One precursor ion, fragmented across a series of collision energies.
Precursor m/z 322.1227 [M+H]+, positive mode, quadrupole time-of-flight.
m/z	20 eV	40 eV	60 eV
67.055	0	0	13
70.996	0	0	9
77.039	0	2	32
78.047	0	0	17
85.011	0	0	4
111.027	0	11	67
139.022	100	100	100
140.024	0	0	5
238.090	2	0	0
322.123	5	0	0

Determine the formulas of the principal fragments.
139.022 C7H7OS+; 111.027 C6H7S+; 67.055 C5H7+
Formula:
C15H19N3O3S
Structure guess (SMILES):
COC1CC(c2nnc(C)o2)N(C(=O)c2cc(C)sc2C)C1
